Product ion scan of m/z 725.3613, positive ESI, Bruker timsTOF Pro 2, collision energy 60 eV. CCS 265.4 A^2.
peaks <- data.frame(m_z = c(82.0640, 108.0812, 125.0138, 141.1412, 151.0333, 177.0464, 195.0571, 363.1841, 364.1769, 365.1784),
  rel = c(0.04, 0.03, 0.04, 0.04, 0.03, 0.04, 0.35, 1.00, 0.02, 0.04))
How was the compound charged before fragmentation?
[2M+H]+
Elemental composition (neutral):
C20H27ClN2O2
Give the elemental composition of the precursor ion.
C40H55Cl2N4O4+
Identify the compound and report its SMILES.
O=C(N1CCCC2(CCNC2)C1)C1(c2ccc(Cl)cc2)CCOCC1
